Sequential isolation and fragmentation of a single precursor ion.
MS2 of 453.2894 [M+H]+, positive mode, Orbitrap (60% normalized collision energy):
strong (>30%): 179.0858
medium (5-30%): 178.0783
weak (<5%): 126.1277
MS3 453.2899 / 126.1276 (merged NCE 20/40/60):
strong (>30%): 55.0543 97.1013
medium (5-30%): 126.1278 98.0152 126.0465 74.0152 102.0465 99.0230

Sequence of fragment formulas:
C31H37N2O+, minus C23H21NO gives C8H16N+
Molecular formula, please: C31H36N2O. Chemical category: Fluorenes. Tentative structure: Cc1cc(C)c(NC(=O)N(Cc2ccc3c(c2)Cc2ccccc2-3)C2CCCCCC2)c(C)c1.
